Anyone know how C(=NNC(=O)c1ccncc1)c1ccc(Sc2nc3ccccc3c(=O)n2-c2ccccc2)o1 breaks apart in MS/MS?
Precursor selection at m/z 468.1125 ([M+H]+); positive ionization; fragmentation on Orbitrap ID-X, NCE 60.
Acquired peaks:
# abundant
78.034, 106.029, 221.071
# less abundant
51.023, 155.060, 156.044, 183.055, 184.039, 198.055, 253.043, 292.066, 319.054
